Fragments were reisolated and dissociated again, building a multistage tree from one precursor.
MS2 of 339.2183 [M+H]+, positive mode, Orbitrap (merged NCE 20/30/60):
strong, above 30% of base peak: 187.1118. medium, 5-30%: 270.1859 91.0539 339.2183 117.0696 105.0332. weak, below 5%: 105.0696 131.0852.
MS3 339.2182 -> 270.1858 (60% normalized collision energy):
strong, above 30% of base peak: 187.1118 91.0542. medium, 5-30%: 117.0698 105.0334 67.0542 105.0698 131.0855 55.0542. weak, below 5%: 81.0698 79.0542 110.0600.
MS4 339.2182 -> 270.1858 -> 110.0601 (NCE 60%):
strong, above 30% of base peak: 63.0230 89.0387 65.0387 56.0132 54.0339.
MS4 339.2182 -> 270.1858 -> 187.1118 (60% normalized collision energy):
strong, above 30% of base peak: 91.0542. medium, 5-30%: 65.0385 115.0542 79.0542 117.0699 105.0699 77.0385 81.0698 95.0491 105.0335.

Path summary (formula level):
C20H27N4O+ -(C2H3N3)-> C18H24NO+ -(C12H16)-> C6H8NO+
C20H27N4O+ -(C2H3N3)-> C18H24NO+ -(C5H9N)-> C13H15O+
Formula: C20H26N4O
Smiles: O=C(c1ccc(C2CCCCC2)cc1)N1CCCC(n2ccnn2)C1
